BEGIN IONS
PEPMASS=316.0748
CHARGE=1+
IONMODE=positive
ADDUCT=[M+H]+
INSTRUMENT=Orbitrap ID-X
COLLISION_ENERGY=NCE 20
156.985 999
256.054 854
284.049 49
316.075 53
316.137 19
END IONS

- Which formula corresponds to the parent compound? C14H15ClFNO4
- Precursor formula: C14H16ClFNO4+
- Peak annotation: 284.049 C13H12ClFNO3+; 256.054 C12H12ClFNO2+; 156.985 C7H3ClFO+
- Translate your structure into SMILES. COC(=O)C1CC(OC)CN1C(=O)c1ccc(F)cc1Cl
